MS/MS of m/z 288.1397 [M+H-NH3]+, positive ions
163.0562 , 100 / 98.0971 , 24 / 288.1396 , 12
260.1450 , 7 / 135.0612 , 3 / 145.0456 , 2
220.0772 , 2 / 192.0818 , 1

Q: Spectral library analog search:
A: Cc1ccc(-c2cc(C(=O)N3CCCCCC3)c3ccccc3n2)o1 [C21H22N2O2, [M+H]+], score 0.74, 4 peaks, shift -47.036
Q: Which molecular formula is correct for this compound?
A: C17H21FN2O2
Q: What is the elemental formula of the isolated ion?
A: C17H19FNO2+
Q: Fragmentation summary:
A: 260.1450 C16H19FNO+, 163.0562 C10H8FO+, 98.0971 C6H12N+
Q: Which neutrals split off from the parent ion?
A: CO (carbon monoxide) to 260.1450
Q: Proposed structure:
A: NC(=O)CN(C(=O)C1CC1c1ccc(F)cc1)C1CCCC1
Q: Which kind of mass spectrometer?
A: Bruker timsTOF Pro 2
Q: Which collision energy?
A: 20 eV
Q: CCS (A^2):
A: 169.0
